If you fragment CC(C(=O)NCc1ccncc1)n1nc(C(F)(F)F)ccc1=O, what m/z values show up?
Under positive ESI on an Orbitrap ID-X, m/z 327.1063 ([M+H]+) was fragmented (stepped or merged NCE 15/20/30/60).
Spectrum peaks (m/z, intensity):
80.049 19 [C5H6N+] / 107.060 18 [C6H7N2+] / 108.068 26 [C6H8N2+] / 109.076 10 [C6H9N2+] /
165.027 13 [C5H4F3N2O+] / 191.043 41 [C7H6F3N2O+] / 219.038 22 [C8H6F3N2O2+] / 327.106 100 [C14H14F3N4O2+]
